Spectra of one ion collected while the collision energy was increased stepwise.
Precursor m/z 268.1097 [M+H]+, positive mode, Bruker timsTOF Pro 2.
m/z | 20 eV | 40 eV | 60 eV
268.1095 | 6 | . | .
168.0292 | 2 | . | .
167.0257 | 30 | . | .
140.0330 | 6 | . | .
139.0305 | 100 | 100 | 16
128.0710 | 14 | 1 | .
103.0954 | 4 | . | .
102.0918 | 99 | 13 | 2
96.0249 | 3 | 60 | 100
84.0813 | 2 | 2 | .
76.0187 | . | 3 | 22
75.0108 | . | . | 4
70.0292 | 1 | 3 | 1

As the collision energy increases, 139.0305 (C6H4FN2O+) gives way to 96.0249 (C5H3FN+) as the dominant ion.
Formula: C12H14FN3O3. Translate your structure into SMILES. n1cc(F)ccc1NC(=O)C(=O)N1CCOC(C)C1.
